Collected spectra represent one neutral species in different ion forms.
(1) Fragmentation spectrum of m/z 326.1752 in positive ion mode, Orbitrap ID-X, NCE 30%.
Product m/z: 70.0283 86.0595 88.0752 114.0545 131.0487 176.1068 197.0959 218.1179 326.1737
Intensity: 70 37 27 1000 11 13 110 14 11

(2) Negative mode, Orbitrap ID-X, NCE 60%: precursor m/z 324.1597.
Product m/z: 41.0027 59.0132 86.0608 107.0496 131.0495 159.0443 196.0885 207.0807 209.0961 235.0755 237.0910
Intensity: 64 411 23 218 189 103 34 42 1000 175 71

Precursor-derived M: 325.1679 from 326.1752 as [M+H]+; 325.1670 from 324.1597 as [M-H]-.
1. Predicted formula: C20H23NO3
2. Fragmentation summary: from the [M-H]- precursor, 235.0755 C16H11O2-, 209.0961 C15H13O-, 159.0443 C10H7O2-, 131.0495 C9H7O-, 107.0496 C7H7O-
3. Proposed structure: Cc1ccc(C(CC(=O)N2CCOCC2)c2ccccc2)c(O)c1
